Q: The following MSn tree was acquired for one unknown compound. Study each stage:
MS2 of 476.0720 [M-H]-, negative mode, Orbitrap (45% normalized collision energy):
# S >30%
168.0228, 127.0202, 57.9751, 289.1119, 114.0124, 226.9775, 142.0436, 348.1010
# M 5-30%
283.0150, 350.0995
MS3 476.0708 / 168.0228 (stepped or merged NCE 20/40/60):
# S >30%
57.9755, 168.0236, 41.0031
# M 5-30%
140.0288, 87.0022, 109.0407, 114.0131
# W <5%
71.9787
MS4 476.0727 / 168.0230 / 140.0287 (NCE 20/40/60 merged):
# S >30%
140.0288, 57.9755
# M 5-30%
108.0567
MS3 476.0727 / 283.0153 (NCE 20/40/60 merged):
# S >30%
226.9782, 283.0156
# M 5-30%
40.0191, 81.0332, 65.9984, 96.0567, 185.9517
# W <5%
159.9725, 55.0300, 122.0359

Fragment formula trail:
C21H20Cl2N5O2S-, minus C13H13ClN4OS gives C8H7ClNO-
C21H20Cl2N5O2S-, minus C15H14Cl2N2O gives C6H6N3OS-, minus CO gives C5H6N3S-
C21H20Cl2N5O2S-, minus C10H11NOS gives C11H9Cl2N4O-
{"formula": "C21H21Cl2N5O2S", "smiles": "CC(NC(=O)CSc1nnc(CC(=O)Nc2ccc(Cl)c(Cl)c2)n1C)c1ccccc1"}
